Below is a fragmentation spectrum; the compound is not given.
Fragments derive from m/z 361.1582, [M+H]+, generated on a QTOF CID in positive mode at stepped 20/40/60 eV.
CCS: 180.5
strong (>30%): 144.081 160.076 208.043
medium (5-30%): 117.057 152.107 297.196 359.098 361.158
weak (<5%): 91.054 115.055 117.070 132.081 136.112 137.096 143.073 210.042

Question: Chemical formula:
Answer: C19H24N2O3S
Question: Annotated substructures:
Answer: sulfonamide; benzene ring; indole
Question: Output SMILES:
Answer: C1CC1C1N(S(=O)(=O)c2c(C)n(C)c3ccccc23)CC12CCCO2
